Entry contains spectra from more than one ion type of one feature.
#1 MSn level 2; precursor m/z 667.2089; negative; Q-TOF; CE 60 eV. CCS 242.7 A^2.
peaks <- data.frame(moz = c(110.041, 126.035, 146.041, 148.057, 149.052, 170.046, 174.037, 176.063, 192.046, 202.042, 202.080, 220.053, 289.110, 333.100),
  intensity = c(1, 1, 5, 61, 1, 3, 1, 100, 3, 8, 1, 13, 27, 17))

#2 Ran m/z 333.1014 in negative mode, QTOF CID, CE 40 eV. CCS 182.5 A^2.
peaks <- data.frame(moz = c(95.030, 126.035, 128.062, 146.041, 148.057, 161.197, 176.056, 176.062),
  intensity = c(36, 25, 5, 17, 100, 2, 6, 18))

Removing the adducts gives 334.1081 from 667.2089 as [2M-H]-, 334.1087 from 333.1014 as [M-H]-.
Molecular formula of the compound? C15H15FN4O4. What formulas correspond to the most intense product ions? from the [2M-H]- precursor, 202.042 C10H5FN3O-, 176.063 C9H7FN3-. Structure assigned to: 4-[1-(4-fluorophenyl)-5-methyl-1H-1,2,3-triazole-4-carbonyl]morpholine-3-carboxylic acid. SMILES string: Cc1c(C(=O)N2CCOCC2C(=O)O)nnn1-c1ccc(F)cc1.
